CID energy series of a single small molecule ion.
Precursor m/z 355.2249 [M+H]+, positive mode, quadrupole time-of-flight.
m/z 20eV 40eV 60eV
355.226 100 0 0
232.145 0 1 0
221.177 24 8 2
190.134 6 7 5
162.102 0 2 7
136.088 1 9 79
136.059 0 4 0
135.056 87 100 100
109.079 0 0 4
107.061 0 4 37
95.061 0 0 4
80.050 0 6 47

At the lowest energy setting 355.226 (C19H27N6O+) is the base peak; at the highest, 135.056 (C7H7N2O+) is.
Give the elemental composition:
C19H26N6O
Best-matching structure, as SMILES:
CNc1ccc(C(=O)N(C)C2CCN(c3cc(C)nc(C)n3)CC2)cn1
